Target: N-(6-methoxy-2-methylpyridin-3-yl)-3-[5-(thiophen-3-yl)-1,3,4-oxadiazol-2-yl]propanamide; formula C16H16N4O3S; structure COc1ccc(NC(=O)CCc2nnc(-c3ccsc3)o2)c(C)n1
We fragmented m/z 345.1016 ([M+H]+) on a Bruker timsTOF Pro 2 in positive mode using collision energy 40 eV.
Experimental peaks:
109.011 (15) 110.007 (12) 110.991 (23) 124.064 (27)[C6H8N2O+] 136.022 (100) 137.017 (18)[C6H5N2S+] 139.087 (13)[C7H11N2O+] 151.033 (7)[C7H7N2S+] 153.012 (10)[C6H5N2OS+] 165.012 (26)[C7H5N2OS+] 175.088 (13)[C10H11N2O+] 179.028 (10)[C8H7N2OS+] 207.023 (73)[C9H7N2O2S+] 285.081 (17)[C14H13N4OS+] 327.092 (8)[C16H15N4O2S+]
CCS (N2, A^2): 184.4
